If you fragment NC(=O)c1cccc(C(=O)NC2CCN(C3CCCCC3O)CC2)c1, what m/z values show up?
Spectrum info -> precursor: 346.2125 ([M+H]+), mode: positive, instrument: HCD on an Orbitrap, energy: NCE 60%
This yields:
ABUNDANT (over 30%) at m/z 81.0695 [C6H9+] 84.0804 [C5H10N+] 148.0390 [C8H6NO2+].
LESS ABUNDANT (5 to 30%) at m/z 55.0540 [C4H7+] 56.0493 [C3H6N+] 79.0539 [C6H7+] 182.1538 [C11H20NO+] 217.0971 [C12H13N2O2+].
